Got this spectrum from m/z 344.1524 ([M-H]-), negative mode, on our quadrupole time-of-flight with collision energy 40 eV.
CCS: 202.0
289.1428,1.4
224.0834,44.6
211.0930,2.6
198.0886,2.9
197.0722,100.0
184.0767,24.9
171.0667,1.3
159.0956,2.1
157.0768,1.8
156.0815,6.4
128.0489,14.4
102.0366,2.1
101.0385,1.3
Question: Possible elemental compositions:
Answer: C20H19N5O (+2.1 ppm), C12H23N7O3S (+4.0 ppm), C9H27N7O3S2 (-5.8 ppm), C12H26ClF2N5S (+9.1 ppm); 48 CHNOPSFCl formulas within 10 ppm
Question: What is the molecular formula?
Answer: C20H19N5O
Question: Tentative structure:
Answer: CC(C)(C#N)c1ccc(NC(=O)c2cn(Cc3ccccc3)nn2)cc1
Question: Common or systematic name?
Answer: 1-benzyl-N-[4-(1-cyano-1-methylethyl)phenyl]-1H-1,2,3-triazole-4-carboxamide
